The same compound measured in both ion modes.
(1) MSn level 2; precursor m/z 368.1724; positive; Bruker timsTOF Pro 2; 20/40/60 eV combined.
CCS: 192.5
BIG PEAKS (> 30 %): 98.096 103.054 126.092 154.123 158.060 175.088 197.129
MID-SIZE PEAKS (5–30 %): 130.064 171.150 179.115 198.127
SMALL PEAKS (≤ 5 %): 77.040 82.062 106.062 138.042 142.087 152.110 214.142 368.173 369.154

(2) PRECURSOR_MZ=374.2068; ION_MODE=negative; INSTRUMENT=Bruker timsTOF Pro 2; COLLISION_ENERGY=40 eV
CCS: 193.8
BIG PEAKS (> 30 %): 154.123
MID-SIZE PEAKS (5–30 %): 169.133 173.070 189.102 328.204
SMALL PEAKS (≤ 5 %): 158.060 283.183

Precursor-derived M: 329.2092 from 368.1724 as [M+K]+, 329.2086 from 374.2068 as [M+HCOO]-.
Which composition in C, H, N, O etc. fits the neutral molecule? C19H27N3O2. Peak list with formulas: from the [M+HCOO]- precursor, 328.204 C19H26N3O2-, 189.102 C11H13N2O-, 173.070 C10H9N2O-, 169.133 C9H17N2O-, 154.123 C9H16NO-. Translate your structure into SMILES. NC(=O)C1Cc2ccccc2CN1CC(=O)NCC1CCCCC1.
